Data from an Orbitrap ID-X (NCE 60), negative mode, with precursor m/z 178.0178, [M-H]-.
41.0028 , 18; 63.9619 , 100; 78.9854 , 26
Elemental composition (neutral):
C5H9NO4S
Formula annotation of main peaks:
78.9854 CH3O2S-; 63.9619 O2S-; 41.0028 C2HO-
Annotated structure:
CS(=O)(=O)N1CC(C(=O)O)C1
